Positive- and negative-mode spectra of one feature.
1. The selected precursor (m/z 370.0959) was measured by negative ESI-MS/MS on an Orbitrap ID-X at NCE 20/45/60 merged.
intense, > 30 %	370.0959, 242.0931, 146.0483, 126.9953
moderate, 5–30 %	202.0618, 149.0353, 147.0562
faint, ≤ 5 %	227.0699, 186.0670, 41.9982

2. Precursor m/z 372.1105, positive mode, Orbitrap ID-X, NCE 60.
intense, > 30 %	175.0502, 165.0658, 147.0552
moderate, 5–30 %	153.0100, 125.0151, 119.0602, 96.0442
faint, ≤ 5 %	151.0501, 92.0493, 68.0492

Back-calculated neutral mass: 371.1032 from 370.0959 as [M-H]-, 371.1032 from 372.1105 as [M+H]+.
State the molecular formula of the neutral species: C19H18ClN3O3. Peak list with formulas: from the [M-H]- precursor, 242.0931 C13H12N3O2-, 202.0618 C10H8N3O2-, 147.0562 C8H7N2O-, 126.9953 C6H4ClO-, 41.9982 CNO-. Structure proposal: c1cc(C(=O)N2CCC(Oc3ccccc3Cl)C2)cc2[nH]c(=O)n(C)c12. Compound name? 5-[3-(2-chlorophenoxy)pyrrolidine-1-carbonyl]-1-methyl-2,3-dihydro-1H-1,3-benzodiazol-2-one.
